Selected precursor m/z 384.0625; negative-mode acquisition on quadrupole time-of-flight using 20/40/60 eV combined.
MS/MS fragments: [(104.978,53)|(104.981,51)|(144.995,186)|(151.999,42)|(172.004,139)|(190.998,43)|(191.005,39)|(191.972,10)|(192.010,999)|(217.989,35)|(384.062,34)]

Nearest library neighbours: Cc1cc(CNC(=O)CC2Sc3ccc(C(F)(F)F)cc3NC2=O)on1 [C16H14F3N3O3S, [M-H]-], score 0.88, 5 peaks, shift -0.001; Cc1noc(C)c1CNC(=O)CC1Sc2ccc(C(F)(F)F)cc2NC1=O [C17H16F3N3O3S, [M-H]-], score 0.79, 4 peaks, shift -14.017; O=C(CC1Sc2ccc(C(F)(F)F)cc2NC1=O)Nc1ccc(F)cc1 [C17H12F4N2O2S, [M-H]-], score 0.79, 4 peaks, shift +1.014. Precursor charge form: [M-H]-. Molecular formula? C16H14F3N3O3S. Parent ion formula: C16H13F3N3O3S-. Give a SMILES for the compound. FC(F)(F)c1ccc2c(c1)NC(=O)C(CC(=O)NCc1cc(C)on1)S2.
